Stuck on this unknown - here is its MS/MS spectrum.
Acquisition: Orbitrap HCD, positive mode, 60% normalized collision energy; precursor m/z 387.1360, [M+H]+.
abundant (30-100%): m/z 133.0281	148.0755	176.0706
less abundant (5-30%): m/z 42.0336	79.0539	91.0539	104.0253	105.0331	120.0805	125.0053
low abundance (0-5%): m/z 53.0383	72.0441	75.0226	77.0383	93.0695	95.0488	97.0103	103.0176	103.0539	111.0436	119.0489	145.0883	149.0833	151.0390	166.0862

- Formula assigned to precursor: C20H23N2O4S+
- Major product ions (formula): 176.0706 C10H10NO2+, 148.0755 C9H10NO+, 133.0281 C8H5O2+, 120.0805 C8H10N+, 104.0253 C7H4O+, 91.0539 C7H7+, 79.0539 C6H7+, 42.0336 C2H4N+
- Which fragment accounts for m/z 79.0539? C6H7+
- Signature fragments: 105.0331 = benzoyl
- Chemical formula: C20H22N2O4S
- Any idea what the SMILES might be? CN(C)C(=O)c1cccc(C(=O)NC2CC(S(=O)(=O)c3ccccc3)C2)c1
